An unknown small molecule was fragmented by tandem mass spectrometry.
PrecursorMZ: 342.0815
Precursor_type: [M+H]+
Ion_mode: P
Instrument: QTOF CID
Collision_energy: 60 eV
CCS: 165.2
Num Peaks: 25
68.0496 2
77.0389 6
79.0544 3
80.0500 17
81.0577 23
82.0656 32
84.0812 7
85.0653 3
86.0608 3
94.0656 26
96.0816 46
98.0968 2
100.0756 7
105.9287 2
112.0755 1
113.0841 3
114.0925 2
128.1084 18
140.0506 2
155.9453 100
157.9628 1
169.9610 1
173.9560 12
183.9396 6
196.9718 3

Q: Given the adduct [M+H]+, what is the neutral mass? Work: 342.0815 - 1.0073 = 341.0742 Da.
The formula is C14H20BrN3O2 (+1.0 ppm, RDBE 6).
Assigned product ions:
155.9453 C5H3BrN+, loss of C9H18N2O2
128.1084 C7H14NO+, loss of C7H7BrN2O
96.0816 C6H10N+, loss of C8H11BrN2O2
94.0656 C6H8N+, loss of C8H13BrN2O2
82.0656 C5H8N+, loss of C9H13BrN2O2
81.0577 C5H7N+, loss of C9H14BrN2O2
80.0500 C5H6N+, loss of C9H15BrN2O2
Verdict: COC1CC(CN(C)C(=O)c2ncccc2Br)N(C)C1 (formula C14H20BrN3O2).
